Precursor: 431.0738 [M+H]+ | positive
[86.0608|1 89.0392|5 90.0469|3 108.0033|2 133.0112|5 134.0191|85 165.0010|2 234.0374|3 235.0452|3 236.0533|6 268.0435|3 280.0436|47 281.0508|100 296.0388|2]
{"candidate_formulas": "C20H18N2O5S2 (+1.9 ppm), C22H17Cl2FN2O2 (+3.3 ppm), C12H20ClF4N2O6P (-4.3 ppm); 330 CHNOPSFCl formulas within 10 ppm", "formula": "C20H18N2O5S2", "fragments": "280.0436 C16H10NO2S+, 236.0533 C15H10NS+, 234.0374 C15H8NS+, 89.0392 C7H5+", "groups": "carboxylic acid, sulfonamide, benzene ring, morpholine, thiazole", "smiles": "O=C(O)c1cccc(-c2nc(-c3ccc(S(=O)(=O)N4CCOCC4)cc3)cs2)c1", "name": "3-{4-[4-(morpholine-4-sulfonyl)phenyl]-1,3-thiazol-2-yl}benzoic acid", "instrument": "Bruker timsTOF Pro 2", "collision_energy": "60 eV", "ccs": "210.9"}
